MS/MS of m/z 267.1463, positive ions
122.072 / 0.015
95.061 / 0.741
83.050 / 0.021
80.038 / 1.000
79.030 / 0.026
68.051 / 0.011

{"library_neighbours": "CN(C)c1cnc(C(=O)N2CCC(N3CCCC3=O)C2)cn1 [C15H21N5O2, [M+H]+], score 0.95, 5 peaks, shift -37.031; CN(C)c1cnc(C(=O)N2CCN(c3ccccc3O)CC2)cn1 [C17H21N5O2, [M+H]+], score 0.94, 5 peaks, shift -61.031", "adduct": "[M+H]+", "neutral_mass": "266.1379", "formula": "C12H18N4O3", "fragments": "80.038 C4H4N2+", "rdbe": "6", "smiles": "n1cc(N(C)C)ncc1C(=O)NCC1(O)CCOC1", "instrument": "Bruker timsTOF Pro 2", "collision_energy": "60 eV"}
